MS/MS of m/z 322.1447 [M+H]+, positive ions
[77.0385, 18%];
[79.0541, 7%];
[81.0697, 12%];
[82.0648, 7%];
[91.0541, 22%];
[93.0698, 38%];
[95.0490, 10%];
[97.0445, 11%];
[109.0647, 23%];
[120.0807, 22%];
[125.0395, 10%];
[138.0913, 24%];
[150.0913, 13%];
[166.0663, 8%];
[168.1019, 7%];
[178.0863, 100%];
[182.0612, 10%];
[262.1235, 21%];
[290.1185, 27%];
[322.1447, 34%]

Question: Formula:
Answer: C17H20FNO4
Question: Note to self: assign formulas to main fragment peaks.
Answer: 290.1185 C16H17FNO3+; 262.1235 C15H17FNO2+; 178.0863 C10H12NO2+; 138.0913 C8H12NO+; 120.0807 C8H10N+; 109.0647 C7H9O+; 93.0698 C7H9+; 91.0541 C7H7+
Question: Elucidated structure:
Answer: c1(OCC(=O)N2CCC3(CC2)CC3C(=O)OC)ccc(F)cc1
Question: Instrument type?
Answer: Orbitrap ID-X, MSn scans merged into one pseudo-MS2
Question: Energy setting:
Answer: NCE 20/30/40/60 merged
